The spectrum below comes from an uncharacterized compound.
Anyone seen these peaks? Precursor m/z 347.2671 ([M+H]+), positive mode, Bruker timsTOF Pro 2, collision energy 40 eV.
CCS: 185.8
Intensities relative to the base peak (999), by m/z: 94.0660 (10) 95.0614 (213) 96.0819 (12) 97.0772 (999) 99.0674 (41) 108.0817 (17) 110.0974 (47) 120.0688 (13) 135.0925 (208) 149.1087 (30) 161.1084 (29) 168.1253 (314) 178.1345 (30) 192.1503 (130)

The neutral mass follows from [M+H]+ as 347.2671 - 1.0073 = 346.2598 Da.
Considering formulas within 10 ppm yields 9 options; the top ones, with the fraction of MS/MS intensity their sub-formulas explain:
C17H30N8 +1.4 ppm, 100%
C14H31FN8O -1.9 ppm, 80%
C21H34N2O2 -6.4 ppm, 75%
C14H34N8S -8.3 ppm, 79%
C17H35FN4S +9.2 ppm, 64%
best_formula=C17H30N8 ppm_error=+1.4 rdbe=7
The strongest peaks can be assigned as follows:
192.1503 C11H18N3+, loss of C6H13N5
168.1253 C7H14N5+, loss of C10H17N3
135.0925 C8H11N2+, loss of C9H20N6
110.0974 C7H12N+, loss of C10H19N7
99.0674 C3H7N4+, loss of C14H24N4
97.0772 C5H9N2+, loss of C12H22N6
95.0614 C5H7N2+, loss of C12H24N6
Fragment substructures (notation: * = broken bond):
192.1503 *CC1CCCN(C)C1c1cnn(C)c1
168.1253 *CN(C)Cc1nnnn1CCC
110.0974 *CC1CCCN(C)C1*
97.0772 *C(*)c1cnn(C)c1
We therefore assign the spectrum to CCCn1nnnc1CN(C)CC1CCCN(C)C1c1cnn(C)c1, a compound of formula C17H30N8.
